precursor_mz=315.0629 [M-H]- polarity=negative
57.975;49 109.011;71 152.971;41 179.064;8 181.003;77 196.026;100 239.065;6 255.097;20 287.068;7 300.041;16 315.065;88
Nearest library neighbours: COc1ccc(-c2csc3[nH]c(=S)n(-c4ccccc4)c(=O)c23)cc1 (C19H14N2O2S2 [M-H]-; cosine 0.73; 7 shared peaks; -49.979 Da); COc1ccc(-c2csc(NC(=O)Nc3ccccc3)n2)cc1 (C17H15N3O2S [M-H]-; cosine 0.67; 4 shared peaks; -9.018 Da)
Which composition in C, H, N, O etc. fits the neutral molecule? C16H16N2OS2
Fragment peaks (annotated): 300.041 C15H12N2OS2-; 287.068 C15H15N2S2-
Deduced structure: CC(C)Cc1csc2[nH]c(=S)n(-c3ccccc3)c(=O)c12
Instrument: Orbitrap ID-X
CE: NCE 45%
